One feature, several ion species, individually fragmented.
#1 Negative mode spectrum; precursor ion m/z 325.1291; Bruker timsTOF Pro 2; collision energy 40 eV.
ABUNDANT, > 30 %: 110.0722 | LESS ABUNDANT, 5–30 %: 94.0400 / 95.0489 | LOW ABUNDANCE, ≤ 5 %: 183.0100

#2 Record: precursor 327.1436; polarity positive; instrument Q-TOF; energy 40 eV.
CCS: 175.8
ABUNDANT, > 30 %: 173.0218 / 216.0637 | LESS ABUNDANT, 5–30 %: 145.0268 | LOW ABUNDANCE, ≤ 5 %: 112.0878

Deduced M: 326.1364 from 325.1291 as [M-H]-; 326.1363 from 327.1436 as [M+H]+.
Q: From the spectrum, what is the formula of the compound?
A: C15H17F3N4O
Q: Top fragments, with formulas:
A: from the [M+H]+ precursor, 216.0637 C10H9F3NO+, 173.0218 C8H4F3O+, 145.0268 C7H4F3+
Q: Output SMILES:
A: CC(C)c1nncn1CCNC(=O)c1ccc(C(F)(F)F)cc1
